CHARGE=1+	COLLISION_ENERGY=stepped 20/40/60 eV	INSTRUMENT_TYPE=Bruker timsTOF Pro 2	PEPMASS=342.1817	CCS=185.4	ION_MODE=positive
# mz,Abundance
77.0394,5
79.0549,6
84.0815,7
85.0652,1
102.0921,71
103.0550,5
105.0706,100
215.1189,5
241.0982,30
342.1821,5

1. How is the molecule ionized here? [M+H]+
2. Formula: C19H23N3O3
3. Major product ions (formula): 241.0982 C14H13N2O2+; 105.0706 C8H9+; 102.0921 C5H12NO+
4. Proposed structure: c1(=O)c(NC(=O)N2CCCC2CO)cccn1Cc1ccc(C)cc1
